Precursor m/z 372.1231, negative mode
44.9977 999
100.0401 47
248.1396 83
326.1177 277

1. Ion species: [M+HCOO]-
2. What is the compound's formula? C14H21N3O4S
3. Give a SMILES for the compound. CN(c1cccc(CNC(=O)NC2(C)COC2)c1)S(C)(=O)=O
4. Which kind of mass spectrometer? Orbitrap ID-X
5. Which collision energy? 20% (normalized)
